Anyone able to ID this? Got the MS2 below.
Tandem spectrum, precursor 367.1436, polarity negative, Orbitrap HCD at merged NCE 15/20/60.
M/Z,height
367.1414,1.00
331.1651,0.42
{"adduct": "[M+Cl]-", "neutral_mass": "332.1736", "precursor_ion": "C18H24ClN2O4-", "fragments": "331.1651 C18H23N2O4-", "neutral_losses": "ClH (hydrogen chloride) to 331.1651", "formula": "C18H24N2O4", "rdbe": "8", "groups": "amide; phenol; benzene ring; piperidine; morpholine", "smiles": "N1(C(=O)C2CCN(C(=O)Cc3cccc(O)c3)CC2)CCOCC1"}
